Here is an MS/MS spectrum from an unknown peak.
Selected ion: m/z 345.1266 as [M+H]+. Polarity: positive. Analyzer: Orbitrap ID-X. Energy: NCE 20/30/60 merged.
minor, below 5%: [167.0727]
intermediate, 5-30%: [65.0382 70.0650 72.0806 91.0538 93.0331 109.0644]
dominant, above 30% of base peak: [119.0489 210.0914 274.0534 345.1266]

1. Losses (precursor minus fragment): C4H9N (pyrrolidine) to 274.0534
2. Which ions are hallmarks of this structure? 70.0650 = pyrrolinium (proline/pyrrolidine immonium)
3. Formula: C18H20N2O3S
4. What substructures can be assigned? amide; sulfonamide; benzene ring; pyrrolidine
5. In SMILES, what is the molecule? Cc1cccc(C(=O)Nc2ccc(S(=O)(=O)N3CCCC3)cc2)c1
